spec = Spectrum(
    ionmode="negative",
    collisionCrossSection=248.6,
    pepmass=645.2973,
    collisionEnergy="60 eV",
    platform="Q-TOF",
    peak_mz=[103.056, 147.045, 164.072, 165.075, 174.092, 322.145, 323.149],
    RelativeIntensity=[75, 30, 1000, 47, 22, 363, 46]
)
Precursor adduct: [2M-H]-
State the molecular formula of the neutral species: C20H21NO3
Identify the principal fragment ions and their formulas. 322.145 C20H20NO3-; 164.072 C9H10NO2-; 103.056 C8H7-
Ring/double-bond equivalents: 11
Annotated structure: O=C(O)CC(NC(=O)C1CCCc2ccccc21)c1ccccc1
